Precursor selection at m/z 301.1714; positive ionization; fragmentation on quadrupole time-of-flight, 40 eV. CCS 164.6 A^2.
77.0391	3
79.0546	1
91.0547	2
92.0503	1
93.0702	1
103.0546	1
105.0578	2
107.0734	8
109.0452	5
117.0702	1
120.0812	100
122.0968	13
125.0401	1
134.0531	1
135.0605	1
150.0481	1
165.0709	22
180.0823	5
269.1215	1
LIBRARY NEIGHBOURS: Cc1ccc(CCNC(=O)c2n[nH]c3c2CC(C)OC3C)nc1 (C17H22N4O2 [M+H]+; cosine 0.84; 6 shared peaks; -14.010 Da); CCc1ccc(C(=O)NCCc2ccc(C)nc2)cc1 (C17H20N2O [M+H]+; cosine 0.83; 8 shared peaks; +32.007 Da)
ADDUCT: [M+H]+
FORMULA: C18H21FN2O
NAME: N-[(4,6-dimethylpyridin-3-yl)methyl]-4-fluoro-5-methoxy-2,3-dihydro-1H-inden-1-amine
SMILES: COc1ccc2c(c1F)CCC2NCc1cnc(C)cc1C
